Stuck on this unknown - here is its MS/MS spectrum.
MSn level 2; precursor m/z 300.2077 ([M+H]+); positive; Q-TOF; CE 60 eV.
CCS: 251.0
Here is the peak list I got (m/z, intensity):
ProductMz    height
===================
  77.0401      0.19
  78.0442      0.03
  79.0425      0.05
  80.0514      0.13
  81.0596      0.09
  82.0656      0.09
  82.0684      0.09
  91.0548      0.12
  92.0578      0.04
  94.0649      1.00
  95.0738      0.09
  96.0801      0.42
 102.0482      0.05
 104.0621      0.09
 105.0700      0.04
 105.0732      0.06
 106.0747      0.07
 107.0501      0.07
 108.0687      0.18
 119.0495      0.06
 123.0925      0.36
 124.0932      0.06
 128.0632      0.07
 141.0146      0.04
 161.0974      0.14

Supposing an [M+H]+ ion, M works out to 300.2077 - 1.0073 = 299.2004 Da.
Mass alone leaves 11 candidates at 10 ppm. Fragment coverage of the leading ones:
C15H26FN3O2 -1.6 ppm, 87%
C18H25N3O +2.2 ppm, 87%
C16H30NO2P -3.3 ppm, 66%
C11H22FN9 +7.4 ppm, 85%
C15H29N3OS -9.1 ppm, 80%
Equal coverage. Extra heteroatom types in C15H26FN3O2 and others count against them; C18H25N3O stands (+2.2 ppm, RDBE 8).
Formulas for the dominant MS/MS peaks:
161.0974 C11H13O+, loss of C7H13N3
123.0925 C7H11N2+, loss of C11H15NO
108.0687 C6H8N2+, loss of C12H18NO
94.0649 C6H8N+, loss of C12H18N2O
91.0548 C7H7+, loss of C11H19N3O; benzyl/tropylium
80.0514 C5H6N+, loss of C13H20N2O
77.0401 C6H5+, loss of C12H21N3O; phenyl
Annotation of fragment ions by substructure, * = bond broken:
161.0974 *Cc1ccc2c(c1)CC(C)(C)O2
123.0925 *Cc1c(C)nn(C)c1C
108.0687 *c1c(C)nn(C)c1C
The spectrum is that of [(2,2-dimethyl-2,3-dihydro-1-benzofuran-5-yl)methyl][(1,3,5-trimethyl-1H-pyrazol-4-yl)methyl]amine, C18H25N3O, SMILES Cc1nn(C)c(C)c1CNCc1ccc2c(c1)CC(C)(C)O2.
